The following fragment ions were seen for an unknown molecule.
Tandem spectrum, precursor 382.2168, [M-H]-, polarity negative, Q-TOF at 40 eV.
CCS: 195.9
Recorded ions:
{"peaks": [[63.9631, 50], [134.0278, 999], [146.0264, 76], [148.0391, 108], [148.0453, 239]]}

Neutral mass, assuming [M-H]-: 382.2168 + 1.0073 = 383.2241 Da.
Candidates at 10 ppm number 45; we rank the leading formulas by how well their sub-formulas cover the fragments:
C19H33N3O3S -0.5 ppm, 100%
C13H34N7O2PS +2.2 ppm, 100%
C12H30FN9O2S +3.5 ppm, 100%
Candidate C19H33N3O3S preferred (-0.5 ppm, RDBE 5); candidates such as C13H34N7O2PS achieve the same coverage only with more heteroatom kinds.
Subformula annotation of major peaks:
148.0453 C5H10NO2S-, loss of C14H22N2O
134.0278 C4H8NO2S-, loss of C15H24N2O
63.9631 O2S-, loss of C19H32N3O
Solution: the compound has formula C19H33N3O3S and SMILES O=C(NC1CC1C1CCCCC1)N1CCC(S(=O)(=O)N2CCCC2)CC1.
